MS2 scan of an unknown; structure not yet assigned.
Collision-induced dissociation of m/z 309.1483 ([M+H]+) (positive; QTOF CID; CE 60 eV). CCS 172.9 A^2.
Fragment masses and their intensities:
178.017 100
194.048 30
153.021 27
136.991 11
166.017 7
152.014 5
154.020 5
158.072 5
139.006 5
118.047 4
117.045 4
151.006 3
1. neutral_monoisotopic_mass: 308.1404
2. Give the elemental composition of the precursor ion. C15H22ClN4O+
3. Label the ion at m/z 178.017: C8H5ClN3+
4. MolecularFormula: C15H21ClN4O
5. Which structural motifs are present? tertiary amine; aniline nitrogen; nitrile; pyridine; morpholine; aryl chloride
6. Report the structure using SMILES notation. CN(CCN1CCOC(C)(C)C1)c1ncc(C#N)cc1Cl
